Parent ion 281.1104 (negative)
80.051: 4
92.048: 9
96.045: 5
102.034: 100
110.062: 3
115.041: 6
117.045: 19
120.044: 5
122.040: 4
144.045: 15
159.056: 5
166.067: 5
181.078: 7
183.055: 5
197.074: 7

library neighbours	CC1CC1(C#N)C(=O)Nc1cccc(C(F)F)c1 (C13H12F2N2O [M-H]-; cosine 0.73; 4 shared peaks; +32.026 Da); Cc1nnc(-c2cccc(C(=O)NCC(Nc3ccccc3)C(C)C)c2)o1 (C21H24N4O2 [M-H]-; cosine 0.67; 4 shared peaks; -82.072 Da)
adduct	[M-H]-
formula	C14H16F2N2O2
smiles	CC1(C(=O)Nc2ccccc2C(F)F)CCNC(=O)C1
instrument	Bruker timsTOF Pro 2
collision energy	60 eV
ccs	171.3
